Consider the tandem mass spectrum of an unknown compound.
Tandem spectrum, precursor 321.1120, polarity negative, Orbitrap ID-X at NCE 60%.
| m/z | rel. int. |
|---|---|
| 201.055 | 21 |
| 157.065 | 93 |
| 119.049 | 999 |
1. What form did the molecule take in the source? [M-H]-
2. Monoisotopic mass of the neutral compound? 322.1205
3. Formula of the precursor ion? C20H17O4-
4. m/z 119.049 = C8H7O-
5. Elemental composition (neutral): C20H18O4
6. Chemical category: Linear 1,3-diarylpropanoids
7. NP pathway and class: Shikimates and Phenylpropanoids; Flavonoids; Chalcones
8. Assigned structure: C(=CC(=O)c1ccc2c(c1O)C=CC(C)(C)O2)c1ccc(O)cc1
9. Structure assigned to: Isobavachromene
